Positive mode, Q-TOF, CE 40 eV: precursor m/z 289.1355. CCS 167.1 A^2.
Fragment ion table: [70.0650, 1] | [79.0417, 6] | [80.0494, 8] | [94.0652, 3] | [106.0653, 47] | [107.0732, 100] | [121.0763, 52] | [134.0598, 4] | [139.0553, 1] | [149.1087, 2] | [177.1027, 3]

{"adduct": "[M+H]+", "neutral_mass": "288.1274", "precursor_ion": "C16H18FN2O2+", "formula": "C16H17FN2O2", "rdbe": "9", "name": "2-(3-fluorophenoxy)-N-[1-(pyridin-4-yl)ethyl]propanamide", "smiles": "CC(Oc1cccc(F)c1)C(=O)NC(C)c1ccncc1"}
